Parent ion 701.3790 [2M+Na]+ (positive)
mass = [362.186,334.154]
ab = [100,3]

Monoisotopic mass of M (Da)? 339.1947
Candidate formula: C20H25N3O2
Determine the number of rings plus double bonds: 10
Anyone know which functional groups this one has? amide; benzene ring
What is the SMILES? O=C(CCc1nnc(C2CCCC2)o1)NC1(c2ccccc2)CCC1
Instrument: Bruker timsTOF Pro 2
CE: stepped 20/40/60 eV
Collision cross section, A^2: 264.0
